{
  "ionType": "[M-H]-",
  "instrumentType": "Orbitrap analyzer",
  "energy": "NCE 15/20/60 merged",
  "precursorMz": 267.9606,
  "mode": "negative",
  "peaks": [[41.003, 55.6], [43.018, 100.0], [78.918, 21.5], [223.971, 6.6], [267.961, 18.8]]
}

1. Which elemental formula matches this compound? C10H8BrNO3
2. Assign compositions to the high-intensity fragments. 223.971 C9H7BrNO-; 78.918 Br-; 43.018 C2H3O-; 41.003 C2HO-
3. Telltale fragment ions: 78.918 = bromide
4. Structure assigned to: 3-(3-bromophenyl)-4,5-dihydroisoxazole-5-carboxylic acid
5. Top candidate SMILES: O=C(O)C1CC(c2cccc(Br)c2)=NO1
